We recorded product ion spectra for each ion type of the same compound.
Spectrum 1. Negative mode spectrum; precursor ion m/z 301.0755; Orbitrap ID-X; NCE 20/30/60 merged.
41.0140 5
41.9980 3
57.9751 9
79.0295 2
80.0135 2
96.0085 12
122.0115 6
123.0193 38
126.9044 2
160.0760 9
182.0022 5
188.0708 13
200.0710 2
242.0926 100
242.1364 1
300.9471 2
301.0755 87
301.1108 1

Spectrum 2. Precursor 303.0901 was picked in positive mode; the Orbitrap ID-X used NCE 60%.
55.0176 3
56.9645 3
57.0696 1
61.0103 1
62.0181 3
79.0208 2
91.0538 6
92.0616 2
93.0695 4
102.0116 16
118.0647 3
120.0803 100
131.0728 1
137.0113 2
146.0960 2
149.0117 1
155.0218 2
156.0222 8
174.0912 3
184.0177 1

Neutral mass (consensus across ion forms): 302.0828 from 301.0755 as [M-H]-; 302.0828 from 303.0901 as [M+H]+
1. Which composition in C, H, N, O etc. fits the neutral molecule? C14H14N4O2S
2. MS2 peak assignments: from the [M-H]- precursor, 188.0708 C11H10NO2-, 182.0022 C6H4N3O2S-, 160.0760 C10H10NO-, 123.0193 C5H3N2O2-, 96.0085 C4H2NO2-
3. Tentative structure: Cc1ccc(N2CC(C(=O)Nc3nncs3)CC2=O)cc1
4. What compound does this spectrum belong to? 1-(4-methylphenyl)-5-oxo-N-(1,3,4-thiadiazol-2-yl)pyrrolidine-3-carboxamide
